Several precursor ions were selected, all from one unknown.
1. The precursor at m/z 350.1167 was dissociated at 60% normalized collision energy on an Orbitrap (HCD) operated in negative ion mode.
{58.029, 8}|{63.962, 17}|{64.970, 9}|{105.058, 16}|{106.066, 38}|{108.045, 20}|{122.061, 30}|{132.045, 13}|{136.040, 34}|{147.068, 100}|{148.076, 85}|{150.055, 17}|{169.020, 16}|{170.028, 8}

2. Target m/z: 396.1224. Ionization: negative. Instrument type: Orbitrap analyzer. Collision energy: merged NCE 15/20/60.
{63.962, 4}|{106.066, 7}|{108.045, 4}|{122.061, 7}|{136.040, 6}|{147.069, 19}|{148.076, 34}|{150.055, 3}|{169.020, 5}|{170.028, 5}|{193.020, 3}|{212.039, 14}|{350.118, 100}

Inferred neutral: 351.1240 from 350.1167 as [M-H]-; 351.1242 from 396.1224 as [M+HCOO]-
What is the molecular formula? C16H21N3O4S
For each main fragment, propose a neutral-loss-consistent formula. from the [M-H]- precursor, 148.076 C9H10NO-, 147.068 C9H9NO-, 122.061 C7H8NO-, 108.045 C6H6NO-, 106.066 C7H8N-
Q: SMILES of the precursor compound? CC(=O)Nc1cc(S(=O)(=O)N2CCN(C3CC3)C(=O)C2)ccc1C
